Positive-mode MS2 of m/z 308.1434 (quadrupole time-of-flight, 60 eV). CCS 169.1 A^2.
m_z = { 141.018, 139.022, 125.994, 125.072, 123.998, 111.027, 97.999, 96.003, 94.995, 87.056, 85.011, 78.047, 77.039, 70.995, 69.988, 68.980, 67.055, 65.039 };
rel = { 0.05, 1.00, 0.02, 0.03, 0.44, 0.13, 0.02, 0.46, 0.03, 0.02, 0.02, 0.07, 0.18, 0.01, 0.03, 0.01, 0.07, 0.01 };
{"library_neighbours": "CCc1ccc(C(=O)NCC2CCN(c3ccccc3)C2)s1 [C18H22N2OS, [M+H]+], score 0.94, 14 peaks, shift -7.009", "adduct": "[M+H]+", "candidate_formulas": "C13H15F2N7 (+1.4 ppm), C12H22FN3O3S (-1.5 ppm), C15H21N3O2S (+2.2 ppm); 30 CHNOPSFCl formulas within 10 ppm", "formula": "C15H21N3O2S", "fragments": "139.022 C7H7OS+; 96.003 C5H4S+; 77.039 C6H5+", "rdbe": "7", "smiles": "CCc1ccc(C(=O)N2CCC(N3CCNC3=O)CC2)s1"}
